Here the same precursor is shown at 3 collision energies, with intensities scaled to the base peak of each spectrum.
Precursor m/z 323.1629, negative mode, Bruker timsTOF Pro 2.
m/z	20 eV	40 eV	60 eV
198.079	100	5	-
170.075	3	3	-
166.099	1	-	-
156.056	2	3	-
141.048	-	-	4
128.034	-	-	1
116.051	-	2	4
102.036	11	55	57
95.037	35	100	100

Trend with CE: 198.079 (C10H8N5-) dominant early, 95.037 (C3H3N4-) dominant late.
Which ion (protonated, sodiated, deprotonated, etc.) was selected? [M-H]-
For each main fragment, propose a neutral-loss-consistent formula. 198.079 C10H8N5-, 102.036 C7H4N-, 95.037 C3H3N4-
Q: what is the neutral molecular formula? C17H20N6O
Assigned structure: N#Cc1ccc(Cn2cnc(NC(=O)NCCC3CCC3)n2)cc1
